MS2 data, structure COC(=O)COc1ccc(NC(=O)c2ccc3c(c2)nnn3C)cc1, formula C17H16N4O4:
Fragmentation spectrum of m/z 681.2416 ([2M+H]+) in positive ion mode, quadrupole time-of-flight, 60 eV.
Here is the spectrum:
106.0653 (0.48);
108.0415 (0.06);
132.0465 (0.62);
134.0740 (0.05);
160.0503 (0.94);
253.0935 (0.05);
341.1239 (1.00)
